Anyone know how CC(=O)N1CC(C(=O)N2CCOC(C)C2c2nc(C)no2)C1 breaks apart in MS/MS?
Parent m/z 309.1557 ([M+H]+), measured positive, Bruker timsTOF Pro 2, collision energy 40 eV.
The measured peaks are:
MAJOR [>30%]:
100.077 [C5H10NO+] / 112.077 [C6H10NO+] / 166.087 [C9H12NO2+]
MODERATE [5-30%]:
83.025 [C3H3N2O+] / 84.046 [C4H6NO+] / 94.066 [C6H8N+] / 98.061 [C5H8NO+] / 110.061 [C6H8NO+] / 122.062 [C7H8NO+] / 137.072 [C7H9N2O+] / 139.051 [C6H7N2O2+] / 151.064 / 154.088 [C8H12NO2+] / 155.082 [C7H11N2O2+] / 194.092 [C9H12N3O2+] / 196.109 [C9H14N3O2+]
CCS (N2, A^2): 169.9
